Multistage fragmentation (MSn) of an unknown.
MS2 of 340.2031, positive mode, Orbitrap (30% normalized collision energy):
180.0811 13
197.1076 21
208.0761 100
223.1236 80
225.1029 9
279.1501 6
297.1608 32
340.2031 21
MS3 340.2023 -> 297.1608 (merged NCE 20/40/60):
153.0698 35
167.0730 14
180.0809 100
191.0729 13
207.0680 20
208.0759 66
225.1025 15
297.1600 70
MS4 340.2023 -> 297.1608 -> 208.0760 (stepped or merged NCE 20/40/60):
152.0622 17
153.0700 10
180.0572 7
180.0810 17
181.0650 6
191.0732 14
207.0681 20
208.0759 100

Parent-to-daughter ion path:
C20H26N3O2+ -(C2H5N)-> C18H21N2O2+ -(C4H11NO)-> C14H10NO+
How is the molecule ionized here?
[M+H]+
MolecularFormula:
C20H25N3O2
State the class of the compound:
Ergoline and derivatives / Lysergic acids and derivatives
Please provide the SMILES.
CCC(CO)NC(=O)C1C=C2c3cccc4[nH]cc(c34)CC2N(C)C1
Compound:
methylergonovine
